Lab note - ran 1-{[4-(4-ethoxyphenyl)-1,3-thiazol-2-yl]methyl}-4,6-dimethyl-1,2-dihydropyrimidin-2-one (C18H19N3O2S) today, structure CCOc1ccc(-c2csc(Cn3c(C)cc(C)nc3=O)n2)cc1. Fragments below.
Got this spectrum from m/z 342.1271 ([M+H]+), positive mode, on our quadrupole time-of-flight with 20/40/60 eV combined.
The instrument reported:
121.0113 | 5% / 122.0189 | 5% / 149.0063 | 12% / 150.0141 | 79% / 152.0104 | 4% / 163.0222 | 2% / 178.0455 | 74% / 180.0421 | 4% / 190.0327 | 5% / 218.0641 | 100% / 220.0609 | 5% / 342.1272 | 9%
